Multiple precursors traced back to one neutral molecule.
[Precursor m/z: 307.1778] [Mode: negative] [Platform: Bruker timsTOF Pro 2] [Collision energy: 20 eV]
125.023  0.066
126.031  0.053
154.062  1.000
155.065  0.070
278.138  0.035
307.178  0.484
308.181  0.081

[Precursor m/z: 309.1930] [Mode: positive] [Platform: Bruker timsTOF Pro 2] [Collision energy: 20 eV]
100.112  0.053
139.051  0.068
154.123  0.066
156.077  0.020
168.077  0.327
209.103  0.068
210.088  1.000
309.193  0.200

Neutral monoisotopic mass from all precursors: 308.1851 from 307.1778 as [M-H]-; 308.1857 from 309.1930 as [M+H]+.
{"formula": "C15H24N4O3", "fragments": "from the [M+H]+ precursor, 210.088 C9H12N3O3+, 209.103 C9H13N4O2+, 168.077 C7H10N3O2+, 154.123 C9H16NO+, 139.051 C6H7N2O2+", "smiles": "CCOc1cc(C(=O)NCCC(=O)NC2CCCCC2)n[nH]1"}
